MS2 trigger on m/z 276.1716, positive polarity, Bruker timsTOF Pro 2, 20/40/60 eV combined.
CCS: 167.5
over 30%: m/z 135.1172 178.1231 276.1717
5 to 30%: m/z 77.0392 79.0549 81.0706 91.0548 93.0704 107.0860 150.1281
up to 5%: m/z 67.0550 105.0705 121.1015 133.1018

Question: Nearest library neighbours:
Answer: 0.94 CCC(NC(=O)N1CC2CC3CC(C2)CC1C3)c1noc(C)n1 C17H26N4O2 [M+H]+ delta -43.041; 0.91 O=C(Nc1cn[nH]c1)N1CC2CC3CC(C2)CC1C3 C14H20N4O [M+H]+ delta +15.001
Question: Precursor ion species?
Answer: [M+H]+
Question: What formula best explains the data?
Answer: C15H21N3O2
Question: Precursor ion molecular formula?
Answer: C15H22N3O2+
Question: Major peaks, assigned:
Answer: 178.1231 C11H16NO+, 150.1281 C10H16N+, 135.1172 C10H15+, 93.0704 C7H9+, 79.0549 C6H7+
Question: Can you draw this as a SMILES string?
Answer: Cc1nocc1NC(=O)N1CC2CC3CC(C2)CC1C3
